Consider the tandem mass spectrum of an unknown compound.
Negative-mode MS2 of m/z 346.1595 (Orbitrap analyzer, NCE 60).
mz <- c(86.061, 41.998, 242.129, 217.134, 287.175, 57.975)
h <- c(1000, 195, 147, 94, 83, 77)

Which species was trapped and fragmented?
[M-H]-
Molecular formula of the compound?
C18H25N3O2S
Compound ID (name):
N-[4-(1-azepanylcarbonyl)phenyl]-N'-isobutyrylthiourea
Can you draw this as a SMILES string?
CC(C)C(=O)NC(=S)Nc1ccc(C(=O)N2CCCCCC2)cc1
